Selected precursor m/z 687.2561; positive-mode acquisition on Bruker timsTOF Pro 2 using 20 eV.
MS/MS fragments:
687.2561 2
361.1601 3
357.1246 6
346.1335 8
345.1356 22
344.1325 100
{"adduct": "[2M+H]+", "formula": "C19H21NO3S", "fragments": "344.1325 C19H22NO3S+"}
